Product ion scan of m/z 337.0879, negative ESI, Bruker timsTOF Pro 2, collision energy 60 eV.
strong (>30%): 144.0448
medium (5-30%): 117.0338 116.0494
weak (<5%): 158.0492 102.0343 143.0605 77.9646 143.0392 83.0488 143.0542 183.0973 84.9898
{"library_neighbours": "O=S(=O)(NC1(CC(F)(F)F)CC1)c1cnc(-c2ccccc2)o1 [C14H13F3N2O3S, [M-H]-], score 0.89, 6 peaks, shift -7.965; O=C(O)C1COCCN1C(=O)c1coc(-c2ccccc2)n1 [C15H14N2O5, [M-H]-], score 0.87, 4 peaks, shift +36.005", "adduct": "[M-H]-", "candidate_formulas": "C13H12F2N6O3 (+3.8 ppm), C15H18N2O5S (+4.5 ppm), C8H21ClF2N6S2 (+7.7 ppm); 93 CHNOPSFCl formulas within 10 ppm", "formula": "C15H18N2O5S", "name": "methyl (2S)-3-methyl-2-(2-phenyl-1,3-oxazole-5-sulfonamido)butanoate", "smiles": "COC(=O)C(NS(=O)(=O)c1cnc(-c2ccccc2)o1)C(C)C"}
